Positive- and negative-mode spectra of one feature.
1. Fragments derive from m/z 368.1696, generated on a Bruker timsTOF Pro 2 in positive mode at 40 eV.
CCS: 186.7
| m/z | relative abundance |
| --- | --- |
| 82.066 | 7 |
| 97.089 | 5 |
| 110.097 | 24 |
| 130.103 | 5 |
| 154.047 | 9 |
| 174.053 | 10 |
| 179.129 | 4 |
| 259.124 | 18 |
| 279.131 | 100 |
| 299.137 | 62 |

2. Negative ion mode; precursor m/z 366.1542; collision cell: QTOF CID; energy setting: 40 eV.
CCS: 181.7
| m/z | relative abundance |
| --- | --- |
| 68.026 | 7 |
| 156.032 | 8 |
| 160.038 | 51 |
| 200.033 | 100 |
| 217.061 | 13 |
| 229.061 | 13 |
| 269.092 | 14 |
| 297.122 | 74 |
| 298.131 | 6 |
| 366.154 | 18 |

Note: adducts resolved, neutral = 367.1623 from 368.1696 as [M+H]+, 367.1615 from 366.1542 as [M-H]-.
Neutral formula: C17H20F3N5O
Dominant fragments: from the [M-H]- precursor, 297.122 C15H16F3N2O-, 269.092 C13H12F3N2O-, 217.061 C9H8F3N2O-, 200.033 C9H5F3NO-, 160.038 C7H5F3N-
Putative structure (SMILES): O=C(CN1CCC(Cn2ccnn2)CC1)Nc1ccccc1C(F)(F)F
What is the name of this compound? 2-{4-[(1H-1,2,3-triazol-1-yl)methyl]piperidin-1-yl}-N-[2-(trifluoromethyl)phenyl]acetamide
